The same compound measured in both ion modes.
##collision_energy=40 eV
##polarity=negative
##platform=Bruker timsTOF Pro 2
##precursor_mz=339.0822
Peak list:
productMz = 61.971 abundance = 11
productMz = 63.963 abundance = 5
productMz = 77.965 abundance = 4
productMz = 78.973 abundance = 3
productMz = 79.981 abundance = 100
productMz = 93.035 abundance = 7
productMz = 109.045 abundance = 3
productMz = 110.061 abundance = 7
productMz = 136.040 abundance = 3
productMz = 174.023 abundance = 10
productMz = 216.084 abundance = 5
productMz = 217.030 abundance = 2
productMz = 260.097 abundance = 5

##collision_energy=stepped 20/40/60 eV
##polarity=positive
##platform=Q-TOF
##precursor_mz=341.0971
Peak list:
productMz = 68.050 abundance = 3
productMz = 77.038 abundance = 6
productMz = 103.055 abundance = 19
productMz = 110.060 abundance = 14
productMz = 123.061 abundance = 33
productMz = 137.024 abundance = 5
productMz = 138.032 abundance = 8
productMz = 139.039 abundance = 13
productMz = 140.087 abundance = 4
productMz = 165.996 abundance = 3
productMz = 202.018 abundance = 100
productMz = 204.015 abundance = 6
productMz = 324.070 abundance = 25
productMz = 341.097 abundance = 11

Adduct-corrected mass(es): 340.0895 from 339.0822 as [M-H]-; 340.0898 from 341.0971 as [M+H]+.
{"formula": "C15H17FN2O4S", "fragments": "from the [M+H]+ precursor, 324.070 C15H15FNO4S+, 202.018 C7H8NO4S+, 123.061 C8H8F+, 110.060 C6H8NO+, 103.055 C8H7+", "smiles": "c1(F)ccc(CCNC(=O)c2c(C)oc(C)c2S(N)(=O)=O)cc1"}
